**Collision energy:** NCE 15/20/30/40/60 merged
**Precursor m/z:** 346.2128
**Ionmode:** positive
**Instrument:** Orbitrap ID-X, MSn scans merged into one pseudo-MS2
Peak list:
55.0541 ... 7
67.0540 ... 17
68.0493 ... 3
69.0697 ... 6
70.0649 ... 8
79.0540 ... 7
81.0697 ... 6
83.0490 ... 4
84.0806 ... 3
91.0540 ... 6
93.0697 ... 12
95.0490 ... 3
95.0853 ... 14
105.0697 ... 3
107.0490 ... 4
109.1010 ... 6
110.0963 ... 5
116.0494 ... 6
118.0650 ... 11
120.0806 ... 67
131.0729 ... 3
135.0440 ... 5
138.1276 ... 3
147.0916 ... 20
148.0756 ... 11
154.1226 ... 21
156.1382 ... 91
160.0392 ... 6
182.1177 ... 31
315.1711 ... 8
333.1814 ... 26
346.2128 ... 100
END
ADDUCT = [M+H]+
NEUTRAL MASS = 345.2052
CANDIDATE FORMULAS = C19H27N3O3 (+0.8 ppm), C14H30F3N3OS (-1.9 ppm), C15H31F3NO2P (+3.1 ppm), C14H28ClN7O (+3.3 ppm); 16 CHNOPSFCl formulas within 5 ppm
FORMULA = C19H27N3O3
SMILES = CNC(=O)c1ccc(CNC(=O)N2CCC(C3CCOCC3)C2)cc1
NAME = N-{[4-(methylcarbamoyl)phenyl]methyl}-3-(oxan-4-yl)pyrrolidine-1-carboxamide
